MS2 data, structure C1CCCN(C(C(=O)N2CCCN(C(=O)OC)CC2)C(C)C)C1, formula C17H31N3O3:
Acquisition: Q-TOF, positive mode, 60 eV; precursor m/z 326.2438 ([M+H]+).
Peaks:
84.082(17) C5H10N+,110.097(23) C7H12N+
124.113(2) C8H14N+,125.121(13) C8H15N+
140.144(100) C9H18N+
Collision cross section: 170.1
